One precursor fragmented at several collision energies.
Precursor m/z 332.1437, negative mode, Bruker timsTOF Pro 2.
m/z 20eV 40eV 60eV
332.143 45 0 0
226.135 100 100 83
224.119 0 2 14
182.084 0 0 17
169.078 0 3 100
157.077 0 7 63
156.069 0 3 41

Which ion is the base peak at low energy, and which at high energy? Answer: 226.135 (C14H16N3-) and 169.078 (C11H9N2-), respectively.
The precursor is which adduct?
[M-H]-
What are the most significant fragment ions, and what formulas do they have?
226.135 C14H16N3-; 224.119 C14H14N3-; 182.084 C12H10N2-; 169.078 C11H9N2-; 157.077 C10H9N2-; 156.069 C10H8N2-
Which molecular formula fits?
C17H23N3O2S
Q: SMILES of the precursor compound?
CCCS(=O)(=O)N1CCCC(c2nc(-c3ccccc3)c[nH]2)C1
